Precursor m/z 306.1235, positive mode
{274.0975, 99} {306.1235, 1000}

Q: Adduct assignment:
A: [M+H]+
Q: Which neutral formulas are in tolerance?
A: C18H15N3O2 (-0.7 ppm), C13H16ClN7 (+2.1 ppm), C13H15F4N3O (+3.6 ppm); 19 CHNOPSFCl formulas within 5 ppm
Q: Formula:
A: C18H15N3O2
Q: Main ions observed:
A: 274.0975 C17H12N3O+
Q: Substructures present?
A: ester; methoxy; benzene ring; imidazole
Q: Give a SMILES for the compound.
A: n12c(C(=O)OC)c(-c3ccccc3)nc1n(C)c1ccccc12
Q: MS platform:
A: Orbitrap ID-X
Q: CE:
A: NCE 20
